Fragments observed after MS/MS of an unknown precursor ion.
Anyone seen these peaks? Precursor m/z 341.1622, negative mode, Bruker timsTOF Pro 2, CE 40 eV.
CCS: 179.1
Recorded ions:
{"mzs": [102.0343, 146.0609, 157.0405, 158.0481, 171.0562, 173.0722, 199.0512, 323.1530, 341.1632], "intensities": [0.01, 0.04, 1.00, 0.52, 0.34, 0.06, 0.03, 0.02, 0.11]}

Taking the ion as [M-H]-, the neutral mass is 341.1622 + 1.0073 = 342.1695 Da.
Within 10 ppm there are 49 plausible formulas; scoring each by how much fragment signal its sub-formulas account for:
C18H22N4O3 +0.8 ppm, 100%
C11H22N10OS -1.2 ppm, 100%
C12H23N8O2P +3.9 ppm, 98%
C11H19FN10O2 +5.3 ppm, 98%
C16H21F3N4O +8.0 ppm, 98%
Coverage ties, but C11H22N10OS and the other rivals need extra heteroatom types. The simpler C18H22N4O3 is right (+0.8 ppm; RDBE 10).
Explained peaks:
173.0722 C10H9N2O-, loss of C8H12N2O2
171.0562 C10H7N2O-, loss of C8H14N2O2
158.0481 C9H6N2O-, loss of C9H15N2O2
157.0405 C9H5N2O-, loss of C9H16N2O2
146.0609 C9H8NO-, loss of C9H13N3O2
Verdict: 2-{4-cyano-3-oxo-2H,3H,5H,6H,7H-cyclopenta[c]pyridin-2-yl}-N-[3-(2-oxopyrrolidin-1-yl)propyl]acetamide, formula C18H22N4O3, SMILES N#Cc1c2c(cn(CC(=O)NCCCN3CCCC3=O)c1=O)CCC2.
